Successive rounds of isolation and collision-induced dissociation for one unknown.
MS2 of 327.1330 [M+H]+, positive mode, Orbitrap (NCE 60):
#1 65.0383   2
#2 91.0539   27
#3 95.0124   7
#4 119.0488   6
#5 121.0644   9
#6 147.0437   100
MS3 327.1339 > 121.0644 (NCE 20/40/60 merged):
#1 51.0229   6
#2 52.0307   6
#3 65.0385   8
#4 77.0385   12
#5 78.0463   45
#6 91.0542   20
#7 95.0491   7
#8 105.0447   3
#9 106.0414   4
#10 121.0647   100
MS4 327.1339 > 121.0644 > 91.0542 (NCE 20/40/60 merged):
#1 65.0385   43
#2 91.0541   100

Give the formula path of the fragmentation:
C18H19N2O4+ -(C10H10N2O3)-> C8H9O+ -(CH2O)-> C7H7+
1. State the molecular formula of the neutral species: C18H18N2O4
2. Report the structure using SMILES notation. COc1ccc(CNC(=O)NCc2ccc(-c3ccco3)o2)cc1
